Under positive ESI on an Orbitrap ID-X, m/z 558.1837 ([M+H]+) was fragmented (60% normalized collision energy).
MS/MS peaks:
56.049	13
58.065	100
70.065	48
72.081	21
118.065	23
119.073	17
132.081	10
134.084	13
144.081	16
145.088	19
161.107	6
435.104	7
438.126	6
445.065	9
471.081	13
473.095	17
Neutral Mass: 557.1765
Precursor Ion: C29H29ClN7OS+
Fragments: 145.088 C10H11N+; 118.065 C8H8N+; 72.081 C4H10N+; 70.065 C4H8N+; 58.065 C3H8N+
Formula: C29H28ClN7OS
Rdbe: 19
Class: Diazinanes / Piperazines
Groups: tertiary amine; aniline nitrogen; benzene ring; pyridine; piperazine; thiazole; pyrimidine
Smiles: CCn1c(=O)c(-c2ccc(-c3cncs3)cc2Cl)cc2cnc(Nc3ccc(N4CCN(C)CC4)cc3)nc21
